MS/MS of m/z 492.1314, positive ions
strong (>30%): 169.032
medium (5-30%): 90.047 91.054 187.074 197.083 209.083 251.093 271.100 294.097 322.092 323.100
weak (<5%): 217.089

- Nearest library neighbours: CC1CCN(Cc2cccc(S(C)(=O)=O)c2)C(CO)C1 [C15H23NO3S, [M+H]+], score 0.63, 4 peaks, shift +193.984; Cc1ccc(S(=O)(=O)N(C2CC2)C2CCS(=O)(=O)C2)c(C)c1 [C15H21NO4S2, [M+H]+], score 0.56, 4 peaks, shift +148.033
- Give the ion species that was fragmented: [M+H]+
- Which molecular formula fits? C22H20F3N5O3S
- Annotate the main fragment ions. 322.092 C14H11F3N5O+; 209.083 C12H9N4+; 169.032 C6H3F2N4+; 91.054 C7H7+
- Class-specific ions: 91.054 = benzyl/tropylium
- SMILES: CS(=O)(=O)c1cccc(CNc2nc(Nc3ccc4c(c3)CCC(=O)N4)ncc2C(F)(F)F)c1
- Instrument: Orbitrap ID-X
- Which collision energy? 60% (normalized)
